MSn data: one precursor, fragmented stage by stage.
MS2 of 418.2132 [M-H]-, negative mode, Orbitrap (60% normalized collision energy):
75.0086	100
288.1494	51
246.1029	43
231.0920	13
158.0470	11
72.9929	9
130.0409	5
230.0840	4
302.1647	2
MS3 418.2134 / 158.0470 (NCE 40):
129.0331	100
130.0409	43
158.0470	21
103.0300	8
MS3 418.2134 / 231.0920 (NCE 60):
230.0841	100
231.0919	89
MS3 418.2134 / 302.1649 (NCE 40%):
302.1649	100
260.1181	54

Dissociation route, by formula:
C25H28N3O3-, minus C9H17NO3 gives C16H11N2-
C25H28N3O3-, minus C5H8O3 gives C20H20N3-
- What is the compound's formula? C25H29N3O3
- Structure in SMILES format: CC(C)N(CCCCOCC(=O)O)c1cnc(-c2ccccc2)c(-c2ccccc2)n1
